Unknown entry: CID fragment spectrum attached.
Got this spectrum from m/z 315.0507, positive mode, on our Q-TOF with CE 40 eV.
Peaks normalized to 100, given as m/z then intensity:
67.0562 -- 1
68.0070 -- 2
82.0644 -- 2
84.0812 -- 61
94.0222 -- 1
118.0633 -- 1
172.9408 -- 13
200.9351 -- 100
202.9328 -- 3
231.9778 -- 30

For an [M+H]+ ion, the uncharged species has mass 315.0507 - 1.0073 = 314.0434 Da.
Elemental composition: C13H16BrFN2O, +1.3 ppm, RDBE 6.
The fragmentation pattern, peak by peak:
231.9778 C8H8BrFNO+, loss of C5H9N
200.9351 C7H3BrFO+, loss of C6H14N2
172.9408 C6H3BrF+, loss of C7H14N2O
84.0812 C5H10N+, loss of C8H7BrFNO; tetrahydropyridinium (piperidine type)
Suggested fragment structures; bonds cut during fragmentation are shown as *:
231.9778 *N(C)C(=O)c1cc(F)ccc1Br
200.9351 *C(=O)c1cc(F)ccc1Br
172.9408 *c1cc(F)ccc1Br
84.0812 *C1CCNCC1
The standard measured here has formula C13H16BrFN2O and structure Brc1ccc(F)cc1C(=O)N(C)C1CCNCC1.
